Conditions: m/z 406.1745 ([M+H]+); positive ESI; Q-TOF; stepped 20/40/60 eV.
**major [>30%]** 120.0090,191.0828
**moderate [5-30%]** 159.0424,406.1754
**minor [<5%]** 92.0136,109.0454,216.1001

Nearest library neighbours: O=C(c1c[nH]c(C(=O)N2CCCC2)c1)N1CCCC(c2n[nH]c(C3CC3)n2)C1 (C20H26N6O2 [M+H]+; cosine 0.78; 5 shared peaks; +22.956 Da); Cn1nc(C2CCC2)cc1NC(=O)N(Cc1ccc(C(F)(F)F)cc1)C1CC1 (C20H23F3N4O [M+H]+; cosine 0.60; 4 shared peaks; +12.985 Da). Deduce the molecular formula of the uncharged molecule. C21H22F3N3O2. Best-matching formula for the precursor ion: C21H23F3N3O2+. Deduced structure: c1cc(CN(C(=O)c2c[nH]c(C(=O)N3CCCC3)c2)C2CC2)ccc1C(F)(F)F. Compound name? N-cyclopropyl-5-(pyrrolidine-1-carbonyl)-N-{[4-(trifluoromethyl)phenyl]methyl}-1H-pyrrole-3-carboxamide.
